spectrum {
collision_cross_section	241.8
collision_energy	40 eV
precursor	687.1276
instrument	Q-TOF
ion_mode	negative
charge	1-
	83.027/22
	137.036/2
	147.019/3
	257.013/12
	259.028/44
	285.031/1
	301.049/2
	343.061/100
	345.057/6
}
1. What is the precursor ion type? [2M-H]-
2. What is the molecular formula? C16H13ClN4O3
3. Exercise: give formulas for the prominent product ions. 343.061 C16H12ClN4O3-, 259.028 C13H8ClN2O2-, 83.027 C3H3N2O-
4. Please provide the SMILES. Cc1nc(C(NC(=O)c2cncc(O)c2)c2ccc(Cl)cc2)no1
5. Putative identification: N-[(4-chlorophenyl)(5-methyl-1,2,4-oxadiazol-3-yl)methyl]-5-hydroxypyridine-3-carboxamide
